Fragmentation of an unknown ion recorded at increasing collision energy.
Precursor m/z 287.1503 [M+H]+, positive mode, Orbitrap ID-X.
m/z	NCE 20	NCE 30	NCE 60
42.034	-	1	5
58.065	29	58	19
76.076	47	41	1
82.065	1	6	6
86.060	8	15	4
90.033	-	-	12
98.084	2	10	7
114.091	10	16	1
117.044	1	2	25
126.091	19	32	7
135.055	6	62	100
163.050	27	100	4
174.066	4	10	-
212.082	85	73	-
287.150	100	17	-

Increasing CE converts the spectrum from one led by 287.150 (C15H19N4O2+) to one led by 135.055 (C7H7N2O+).
1. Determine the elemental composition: C15H18N4O2
2. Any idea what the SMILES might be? Cc1nc(C(=O)N2CC3OCCN(C)C3C2)ccc1C#N
